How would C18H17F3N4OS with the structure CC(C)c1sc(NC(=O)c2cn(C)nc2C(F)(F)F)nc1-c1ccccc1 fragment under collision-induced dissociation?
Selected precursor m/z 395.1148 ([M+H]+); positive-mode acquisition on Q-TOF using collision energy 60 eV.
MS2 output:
strong (>30%): 177.0279 [C6H4F3N2O+]
medium (5-30%): 101.0202 128.0626
weak (<5%): 141.0706 157.0213 [C6H3F2N2O+] 142.0777 149.0327 [C5H4F3N2+] 75.0050
Ion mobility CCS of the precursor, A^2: 191.1
